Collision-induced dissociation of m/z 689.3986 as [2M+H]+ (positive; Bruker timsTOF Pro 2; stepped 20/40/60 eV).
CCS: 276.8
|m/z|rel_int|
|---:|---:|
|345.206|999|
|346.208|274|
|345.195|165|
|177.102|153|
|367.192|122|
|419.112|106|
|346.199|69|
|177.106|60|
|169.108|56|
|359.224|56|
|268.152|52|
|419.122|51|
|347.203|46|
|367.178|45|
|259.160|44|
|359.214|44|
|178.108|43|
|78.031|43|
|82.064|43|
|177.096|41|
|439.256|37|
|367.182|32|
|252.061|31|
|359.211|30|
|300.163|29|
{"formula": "C17H24N6O2", "fragments": "177.102 C10H13N2O+; 169.108 C7H13N4O+; 82.064 C5H8N+", "smiles": "COC1CN(C(=O)c2cc(C3CCCCC3)n[nH]2)CC1c1c[nH]nn1", "name": "4-[(3S,4S)-1-(3-cyclohexyl-1H-pyrazole-5-carbonyl)-4-methoxypyrrolidin-3-yl]-1H-1,2,3-triazole"}
